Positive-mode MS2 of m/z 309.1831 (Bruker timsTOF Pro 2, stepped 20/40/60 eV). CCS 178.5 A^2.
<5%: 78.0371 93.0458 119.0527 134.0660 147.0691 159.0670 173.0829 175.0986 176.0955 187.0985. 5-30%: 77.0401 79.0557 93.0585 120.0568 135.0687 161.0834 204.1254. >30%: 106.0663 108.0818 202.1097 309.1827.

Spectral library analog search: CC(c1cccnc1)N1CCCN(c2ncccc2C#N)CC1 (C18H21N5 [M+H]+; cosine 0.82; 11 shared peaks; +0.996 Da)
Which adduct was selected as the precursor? [M+H]+
Formulas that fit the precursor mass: C14H29O5P (+1.8 ppm), C17H20N6 (+2.9 ppm), C9H21F5N6 (+3.4 ppm), C13H25FN2O5 (+3.5 ppm), C21H24O2 (-5.9 ppm); 24 CHNOPSFCl formulas within 10 ppm
Chemical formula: C17H20N6
SMILES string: Cc1ncccc1CN1CCC(Nc2ccc3nccn3n2)C1
